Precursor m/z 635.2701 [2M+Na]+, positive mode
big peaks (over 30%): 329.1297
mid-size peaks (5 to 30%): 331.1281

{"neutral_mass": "306.1402", "formula": "C16H22N2O2S", "fragments": "329.1297 C16H22N2NaO2S+", "instrument": "Bruker timsTOF Pro 2", "collision_energy": "20/40/60 eV combined", "ccs": "250.9"}
